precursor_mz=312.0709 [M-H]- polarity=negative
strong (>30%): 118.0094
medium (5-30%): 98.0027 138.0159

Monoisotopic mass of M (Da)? 313.0775
Deduce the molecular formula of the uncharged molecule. C15H9F2N5O
Which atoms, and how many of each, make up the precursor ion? C15H8F2N5O-
MS2 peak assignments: 138.0159 C7H2F2N-, 118.0094 C7HFN-, 98.0027 C7N-
Best-matching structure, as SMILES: Cn1[nH]cc2c(=NC(=O)c3c(F)cc(C#N)cc3F)ccnc1-2
Instrument: Bruker timsTOF Pro 2
CE: 60 eV
CCS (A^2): 180.3
